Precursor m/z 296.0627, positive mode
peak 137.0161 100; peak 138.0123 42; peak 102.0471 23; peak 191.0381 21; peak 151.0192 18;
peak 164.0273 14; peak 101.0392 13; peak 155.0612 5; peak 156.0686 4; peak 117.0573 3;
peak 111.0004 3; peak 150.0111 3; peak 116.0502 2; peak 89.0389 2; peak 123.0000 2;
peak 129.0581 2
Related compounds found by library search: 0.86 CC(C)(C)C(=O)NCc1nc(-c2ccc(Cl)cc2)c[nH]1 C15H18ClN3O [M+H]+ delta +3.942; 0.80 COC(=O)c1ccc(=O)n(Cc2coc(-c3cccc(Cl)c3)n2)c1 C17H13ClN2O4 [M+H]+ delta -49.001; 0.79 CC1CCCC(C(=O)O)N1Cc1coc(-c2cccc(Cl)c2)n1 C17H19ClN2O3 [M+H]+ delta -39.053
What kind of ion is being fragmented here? [M+H]+
Which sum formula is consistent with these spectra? C13H14ClN3OS
Write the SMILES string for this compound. c1cc(Cl)ccc1-c1c[nH]c(CNC(=O)CSC)n1
Instrument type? Bruker timsTOF Pro 2
Energy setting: 60 eV
Collision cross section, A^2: 173.0
